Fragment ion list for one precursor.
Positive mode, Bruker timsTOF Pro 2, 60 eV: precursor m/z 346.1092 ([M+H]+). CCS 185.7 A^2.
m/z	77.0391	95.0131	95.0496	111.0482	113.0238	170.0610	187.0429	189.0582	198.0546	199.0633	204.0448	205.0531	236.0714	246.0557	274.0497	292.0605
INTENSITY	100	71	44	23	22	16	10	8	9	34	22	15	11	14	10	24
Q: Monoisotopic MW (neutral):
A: 345.1013
Q: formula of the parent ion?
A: C18H17FNO5+
Q: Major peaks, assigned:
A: 95.0496 C6H7O+, 95.0131 C5H3O2+, 77.0391 C6H5+
Q: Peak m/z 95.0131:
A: C5H3O2+
Q: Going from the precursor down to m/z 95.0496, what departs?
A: C12H10FNO4
Q: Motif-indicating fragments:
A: 77.0391 = phenyl
Q: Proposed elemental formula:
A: C18H16FNO5
Q: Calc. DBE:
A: 11
Q: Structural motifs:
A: carboxylic acid, amide, methoxy, benzene ring, aryl fluoride
Q: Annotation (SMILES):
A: COc1ccccc1Oc1ccc(NC(=O)C2(C(=O)O)CC2)cc1F
